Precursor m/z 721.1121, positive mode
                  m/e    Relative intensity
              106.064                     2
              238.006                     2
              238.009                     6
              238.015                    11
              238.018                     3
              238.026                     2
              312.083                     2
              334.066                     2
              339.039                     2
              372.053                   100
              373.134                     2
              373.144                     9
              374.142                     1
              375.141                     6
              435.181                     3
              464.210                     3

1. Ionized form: [2M+Na]+
2. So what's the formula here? C16H15NO6S
3. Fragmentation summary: 238.015 C8H9NNaO4S+
4. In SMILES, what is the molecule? O=C(O)C(NS(=O)(=O)c1ccc2c(c1)OCCO2)c1ccccc1
5. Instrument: Bruker timsTOF Pro 2
6. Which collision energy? 40 eV
7. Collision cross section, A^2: 266.5
